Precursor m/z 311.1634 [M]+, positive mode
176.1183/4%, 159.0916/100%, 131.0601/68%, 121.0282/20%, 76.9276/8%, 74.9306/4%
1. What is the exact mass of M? 311.1634
2. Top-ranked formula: C18H21N3O2
3. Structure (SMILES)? CCN(CC)c1ccc(C=NNC(=O)c2ccc(O)cc2)cc1
4. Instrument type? Orbitrap ID-X
5. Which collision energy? 60% (normalized)
